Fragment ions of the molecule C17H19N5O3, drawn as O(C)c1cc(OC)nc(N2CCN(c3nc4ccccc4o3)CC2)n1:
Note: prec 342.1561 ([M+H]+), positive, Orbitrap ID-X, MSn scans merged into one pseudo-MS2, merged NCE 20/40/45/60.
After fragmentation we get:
83.0602 13
109.0633 11
139.0739 15
161.0708 30
167.0689 16
182.0924 100
208.1080 59
342.1560 88
